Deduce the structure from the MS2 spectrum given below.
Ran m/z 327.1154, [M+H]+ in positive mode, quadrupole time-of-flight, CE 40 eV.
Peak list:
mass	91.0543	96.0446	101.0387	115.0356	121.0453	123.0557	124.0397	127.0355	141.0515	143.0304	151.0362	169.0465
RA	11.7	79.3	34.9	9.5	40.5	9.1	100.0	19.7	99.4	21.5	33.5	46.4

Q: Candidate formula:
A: C15H16F2N2O4
Q: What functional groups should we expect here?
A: amide, alcohol, benzene ring, aryl fluoride
Q: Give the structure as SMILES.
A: C(C(=O)NCC(O)COc1ccc(F)c(F)c1)c1cc(C)on1
